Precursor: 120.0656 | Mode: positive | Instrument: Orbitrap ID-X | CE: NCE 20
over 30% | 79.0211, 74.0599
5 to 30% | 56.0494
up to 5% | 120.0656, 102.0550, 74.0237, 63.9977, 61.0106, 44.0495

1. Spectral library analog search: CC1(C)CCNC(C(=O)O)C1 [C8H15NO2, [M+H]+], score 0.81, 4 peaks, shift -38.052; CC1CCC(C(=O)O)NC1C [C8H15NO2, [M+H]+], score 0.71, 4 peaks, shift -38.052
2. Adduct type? [M+H]+
3. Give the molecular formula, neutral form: C4H9NO3
4. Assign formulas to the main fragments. 74.0599 C3H8NO+, 56.0494 C3H6N+, 44.0495 C2H6N+
5. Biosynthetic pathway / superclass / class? Amino acids and Peptides > Small peptides
6. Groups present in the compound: carboxylic acid, alcohol, primary amine
7. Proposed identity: L-homoserine
8. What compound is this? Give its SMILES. NC(CCO)C(=O)O
9. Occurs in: Homo sapiens, Escherichia coli, Caenorhabditis elegans
